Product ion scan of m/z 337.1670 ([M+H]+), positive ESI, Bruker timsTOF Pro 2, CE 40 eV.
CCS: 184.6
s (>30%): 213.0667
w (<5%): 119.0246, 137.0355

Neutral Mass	336.1586
Formula	C19H20N4O2
Fragments	213.0667 C12H9N2O2+
Smiles	N#CCC1CCN(C(=O)Nc2ccnc(Oc3ccccc3)c2)CC1
